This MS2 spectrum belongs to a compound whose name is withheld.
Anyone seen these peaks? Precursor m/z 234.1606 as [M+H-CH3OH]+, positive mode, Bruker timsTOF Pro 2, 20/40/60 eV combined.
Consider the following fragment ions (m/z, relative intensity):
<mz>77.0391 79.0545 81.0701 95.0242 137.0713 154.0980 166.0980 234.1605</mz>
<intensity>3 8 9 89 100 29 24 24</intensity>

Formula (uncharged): C14H23N3O2
In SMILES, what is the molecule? COC1(CCNC(=O)c2ccn(C(C)C)n2)CCC1
